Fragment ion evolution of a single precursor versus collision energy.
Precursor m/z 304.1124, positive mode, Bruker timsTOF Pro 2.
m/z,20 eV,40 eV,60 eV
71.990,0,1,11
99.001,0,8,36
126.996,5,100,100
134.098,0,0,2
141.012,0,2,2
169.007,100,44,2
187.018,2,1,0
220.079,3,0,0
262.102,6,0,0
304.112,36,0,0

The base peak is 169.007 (C6H5N2O2S+) when the collision energy is low and 126.996 (C4H3N2OS+) when it is high.
Question: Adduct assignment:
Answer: [M+H]+
Question: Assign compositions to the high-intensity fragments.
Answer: 169.007 C6H5N2O2S+; 126.996 C4H3N2OS+; 99.001 C3H3N2S+
Question: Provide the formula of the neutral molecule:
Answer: C15H17N3O2S
Question: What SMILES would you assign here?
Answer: CC(=O)Nc1nc(C(=O)N(C)c2cc(C)cc(C)c2)cs1
Question: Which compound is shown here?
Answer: N-(3,5-dimethylphenyl)-2-acetamido-N-methyl-1,3-thiazole-4-carboxamide
